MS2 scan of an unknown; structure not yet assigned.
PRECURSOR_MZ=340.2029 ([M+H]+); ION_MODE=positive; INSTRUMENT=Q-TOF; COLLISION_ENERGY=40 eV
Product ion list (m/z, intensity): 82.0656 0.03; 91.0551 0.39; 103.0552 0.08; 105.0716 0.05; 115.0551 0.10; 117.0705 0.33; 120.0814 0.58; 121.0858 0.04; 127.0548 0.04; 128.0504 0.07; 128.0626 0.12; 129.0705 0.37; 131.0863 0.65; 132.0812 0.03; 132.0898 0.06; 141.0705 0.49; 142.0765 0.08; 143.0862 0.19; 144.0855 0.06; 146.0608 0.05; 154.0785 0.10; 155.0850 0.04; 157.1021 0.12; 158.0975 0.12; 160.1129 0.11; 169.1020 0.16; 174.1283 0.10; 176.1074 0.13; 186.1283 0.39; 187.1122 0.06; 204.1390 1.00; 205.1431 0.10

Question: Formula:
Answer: C20H25N3O2
Question: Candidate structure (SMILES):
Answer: C1CC(C#N)(CNC(=O)N2CC(c3ccccc3)C3COCCC32)C1
